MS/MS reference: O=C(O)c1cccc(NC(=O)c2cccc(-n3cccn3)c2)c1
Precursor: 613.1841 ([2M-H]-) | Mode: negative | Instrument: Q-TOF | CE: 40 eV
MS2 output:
mass | 143.0610 | 235.0876 | 262.0982 | 306.0878
rel_int | 5 | 5 | 40 | 100
ion | C9H7N2- | - | C16H12N3O- | C17H12N3O3-
